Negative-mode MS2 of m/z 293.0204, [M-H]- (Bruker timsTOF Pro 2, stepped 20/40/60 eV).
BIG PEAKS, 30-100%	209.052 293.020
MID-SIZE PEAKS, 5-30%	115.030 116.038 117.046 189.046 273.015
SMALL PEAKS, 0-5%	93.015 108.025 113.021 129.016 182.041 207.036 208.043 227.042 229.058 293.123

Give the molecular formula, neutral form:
C13H8F2N2O2S
Structure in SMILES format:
N#Cc1cccc(NS(=O)(=O)c2ccc(F)cc2F)c1
